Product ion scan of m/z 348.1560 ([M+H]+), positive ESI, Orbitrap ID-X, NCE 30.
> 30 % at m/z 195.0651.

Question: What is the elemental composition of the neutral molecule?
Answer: C17H21N3O5
Question: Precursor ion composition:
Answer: C17H22N3O5+
Question: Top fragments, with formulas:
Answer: 195.0651 C10H11O4+
Question: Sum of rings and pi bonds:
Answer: 9
Question: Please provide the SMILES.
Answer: COc1cc(C(=O)NCc2nc(=O)c(C)c(C)[nH]2)cc(OC)c1OC
